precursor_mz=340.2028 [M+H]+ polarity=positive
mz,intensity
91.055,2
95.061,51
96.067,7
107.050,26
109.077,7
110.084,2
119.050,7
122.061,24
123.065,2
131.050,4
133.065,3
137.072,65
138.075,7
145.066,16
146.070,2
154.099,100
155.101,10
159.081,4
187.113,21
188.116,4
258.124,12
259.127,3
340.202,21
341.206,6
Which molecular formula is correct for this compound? C20H25N3O2
Any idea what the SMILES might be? Cn1cncc1CCC(=O)NC1CC2(CCCC2)Oc2ccccc21
MS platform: Bruker timsTOF Pro 2
CE: 40 eV
CCS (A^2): 186.0
